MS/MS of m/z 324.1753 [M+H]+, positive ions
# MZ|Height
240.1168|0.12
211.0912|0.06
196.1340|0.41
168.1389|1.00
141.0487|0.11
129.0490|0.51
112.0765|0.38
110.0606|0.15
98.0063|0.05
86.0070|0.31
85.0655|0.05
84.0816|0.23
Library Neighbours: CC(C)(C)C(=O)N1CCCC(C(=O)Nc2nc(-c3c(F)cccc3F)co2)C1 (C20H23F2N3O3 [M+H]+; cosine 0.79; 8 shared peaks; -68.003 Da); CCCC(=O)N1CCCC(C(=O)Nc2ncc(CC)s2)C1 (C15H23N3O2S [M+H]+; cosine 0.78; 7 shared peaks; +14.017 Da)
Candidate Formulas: C11H20F3N7O (-0.4 ppm), C15H30ClNO2S (-1.7 ppm), C13H24ClF2N5 (-2.5 ppm), C16H25N3O2S (+3.9 ppm); 27 CHNOPSFCl formulas within 10 ppm
Formula: C16H25N3O2S
Precursor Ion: C16H26N3O2S+
Diagnostic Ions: 84.0816 = tetrahydropyridinium (piperidine type)
Rdbe: 6
Name: 1-(2,2-dimethylpropanoyl)-N-methyl-N-[(1,3-thiazol-2-yl)methyl]piperidine-3-carboxamide
Smiles: CN(Cc1nccs1)C(=O)C1CCCN(C(=O)C(C)(C)C)C1
Instrument: Bruker timsTOF Pro 2
Collision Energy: 40 eV
